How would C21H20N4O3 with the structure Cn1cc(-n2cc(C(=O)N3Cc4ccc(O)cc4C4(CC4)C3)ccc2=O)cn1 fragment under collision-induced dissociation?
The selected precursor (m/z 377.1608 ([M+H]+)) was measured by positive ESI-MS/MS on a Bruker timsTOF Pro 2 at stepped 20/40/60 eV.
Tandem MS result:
- 377.161	1.00
- 202.062	0.39 C10H8N3O2+
- 204.078	0.32 C10H10N3O2+
- 174.092	0.21 C11H12NO+
- 150.067	0.10
- 174.067	0.09 C9H8N3O+
- 159.070	0.06 C10H9NO+
- 108.057	0.05
- 176.083	0.05 C9H10N3O+
- 122.072	0.03
- 147.057	0.03 C8H7N2O+
- 162.067	0.02 C8H8N3O+
CCS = 196.0
